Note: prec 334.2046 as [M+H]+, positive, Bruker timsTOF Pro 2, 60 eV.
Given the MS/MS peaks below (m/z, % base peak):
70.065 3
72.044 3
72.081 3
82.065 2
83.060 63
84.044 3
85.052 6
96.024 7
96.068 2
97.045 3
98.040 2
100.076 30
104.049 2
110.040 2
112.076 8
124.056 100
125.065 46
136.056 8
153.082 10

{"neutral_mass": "333.1965", "formula": "C17H24FN5O", "fragments": "153.082 C8H10FN2+, 136.056 C8H7FN+, 125.065 C7H8FN+, 124.056 C7H7FN+, 112.076 C6H10NO+, 100.076 C5H10NO+, 96.024 C5H3FN+, 83.060 C4H7N2+", "diagnostic_ions": "100.076 = methylene-morpholinium", "smiles": "CC(NCC1OCCN(C)C1c1cncn1C)c1cncc(F)c1"}
